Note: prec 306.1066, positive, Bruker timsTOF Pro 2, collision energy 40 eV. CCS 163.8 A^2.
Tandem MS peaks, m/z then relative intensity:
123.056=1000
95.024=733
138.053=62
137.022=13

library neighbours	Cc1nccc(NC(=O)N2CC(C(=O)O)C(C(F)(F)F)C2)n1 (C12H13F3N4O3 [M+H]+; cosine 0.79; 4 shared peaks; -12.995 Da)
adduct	[M+H]+
formula	C12H14F3N3O3
smiles	C(=O)(c1cnn(CC)c1)N1CC(C(=O)O)C(C(F)(F)F)C1
